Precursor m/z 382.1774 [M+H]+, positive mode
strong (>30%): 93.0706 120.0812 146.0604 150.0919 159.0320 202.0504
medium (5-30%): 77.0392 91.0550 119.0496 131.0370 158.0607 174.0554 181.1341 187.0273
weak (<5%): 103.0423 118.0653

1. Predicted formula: C21H23N3O4
2. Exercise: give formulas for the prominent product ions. 202.0504 C11H8NO3+; 159.0320 C9H5NO2+; 150.0919 C9H12NO+; 146.0604 C9H8NO+; 120.0812 C8H10N+
3. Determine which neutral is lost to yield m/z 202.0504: C10H16N2O
4. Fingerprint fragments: 77.0392 = phenyl
5. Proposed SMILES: COc1ccc2c(O)c(C(=O)N(C)Cc3ncc(C)c(OC)c3C)cnc2c1
6. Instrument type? Bruker timsTOF Pro 2
7. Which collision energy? 60 eV
